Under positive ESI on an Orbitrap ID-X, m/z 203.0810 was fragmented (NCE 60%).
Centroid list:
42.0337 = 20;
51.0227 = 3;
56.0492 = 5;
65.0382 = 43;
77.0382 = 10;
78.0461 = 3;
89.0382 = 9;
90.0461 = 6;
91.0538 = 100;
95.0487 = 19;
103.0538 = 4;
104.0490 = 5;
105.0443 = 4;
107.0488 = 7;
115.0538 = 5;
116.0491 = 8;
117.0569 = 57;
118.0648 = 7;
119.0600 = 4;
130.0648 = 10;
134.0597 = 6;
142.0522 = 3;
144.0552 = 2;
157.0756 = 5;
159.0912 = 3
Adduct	[M+H]+
Formula	C11H10N2O2
Fragments	95.0487 C6H7O+; 89.0382 C7H5+; 77.0382 C6H5+
Smiles	OC(=O)c1ccc(-n2nccc2C)cc1
Name	4-(5-methyl-1H-pyrazol-1-yl)benzoic acid
